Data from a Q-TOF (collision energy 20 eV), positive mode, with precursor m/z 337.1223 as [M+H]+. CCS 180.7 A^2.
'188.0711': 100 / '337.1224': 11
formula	C16H20N2O4S
fragments	188.0711 C11H10NO2+
smiles	CC1(C)C(=O)Nc2ccc(C(=O)N3CCC(S(C)(=O)=O)C3)cc21
